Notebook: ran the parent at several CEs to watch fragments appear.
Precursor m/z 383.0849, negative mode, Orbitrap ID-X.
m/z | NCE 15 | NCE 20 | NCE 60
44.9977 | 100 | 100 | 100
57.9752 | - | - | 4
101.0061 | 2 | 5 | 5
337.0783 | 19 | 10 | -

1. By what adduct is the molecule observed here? [M+HCOO]-
2. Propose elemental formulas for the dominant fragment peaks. 337.0783 C16H18ClN2O2S-
3. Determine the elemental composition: C16H19ClN2O2S
4. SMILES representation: c1c(-c2ccc(Cl)cc2)noc1CSCC(=O)NC(C)(C)C
